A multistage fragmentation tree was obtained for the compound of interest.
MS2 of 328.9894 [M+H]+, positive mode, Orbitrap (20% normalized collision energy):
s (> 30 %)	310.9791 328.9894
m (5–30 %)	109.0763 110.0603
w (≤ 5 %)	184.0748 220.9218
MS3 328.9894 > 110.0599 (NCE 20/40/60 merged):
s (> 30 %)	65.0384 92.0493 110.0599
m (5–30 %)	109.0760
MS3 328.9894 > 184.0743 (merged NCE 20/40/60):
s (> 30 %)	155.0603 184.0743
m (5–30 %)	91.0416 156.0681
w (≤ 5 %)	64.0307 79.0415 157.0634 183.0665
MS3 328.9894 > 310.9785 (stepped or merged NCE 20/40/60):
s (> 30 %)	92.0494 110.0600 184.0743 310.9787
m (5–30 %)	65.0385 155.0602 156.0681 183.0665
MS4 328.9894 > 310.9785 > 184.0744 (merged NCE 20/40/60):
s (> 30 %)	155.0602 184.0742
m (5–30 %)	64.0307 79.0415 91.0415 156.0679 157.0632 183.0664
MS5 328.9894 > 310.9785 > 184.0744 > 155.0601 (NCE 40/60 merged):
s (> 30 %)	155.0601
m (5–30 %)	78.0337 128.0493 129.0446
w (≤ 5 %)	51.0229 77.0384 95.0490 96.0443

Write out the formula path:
C10H10IN4O+ -(H2IO)-> C10H8N4+
C10H10IN4O+ -(H2O)-> C10H8IN4+ -(I)-> C10H8N4+ -(HN2)-> C10H7N2+
Identify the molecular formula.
C10H9IN4O
Translate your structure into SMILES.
O=C(NCc1ccccn1)c1[nH]ncc1I
